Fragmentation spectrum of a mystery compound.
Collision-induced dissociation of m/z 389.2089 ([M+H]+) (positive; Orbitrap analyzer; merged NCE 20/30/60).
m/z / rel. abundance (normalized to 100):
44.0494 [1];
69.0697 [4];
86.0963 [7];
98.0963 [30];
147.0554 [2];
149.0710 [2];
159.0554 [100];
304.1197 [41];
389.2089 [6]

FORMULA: C22H24N6O
SMILES: CC1CCCN1Cc1nc2ccc(NC(=O)c3ccc4c(cnn4C)c3)cc2[nH]1
